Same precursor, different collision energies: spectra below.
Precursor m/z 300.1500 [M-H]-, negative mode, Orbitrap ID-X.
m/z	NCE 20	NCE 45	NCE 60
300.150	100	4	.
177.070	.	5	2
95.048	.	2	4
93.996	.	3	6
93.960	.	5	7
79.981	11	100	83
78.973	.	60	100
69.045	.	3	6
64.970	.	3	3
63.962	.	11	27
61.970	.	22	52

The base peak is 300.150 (C12H22N5O2S-) when the collision energy is low and 78.973 (HNO2S-) when it is high.
Which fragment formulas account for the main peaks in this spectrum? 79.981 H2NO2S-, 78.973 HNO2S-, 63.962 O2S-, 61.970 NOS-. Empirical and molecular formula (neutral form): C12H23N5O2S. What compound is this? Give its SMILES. c1(CN2CCCCC2CS(N)(=O)=O)nnc(C)n1CC.
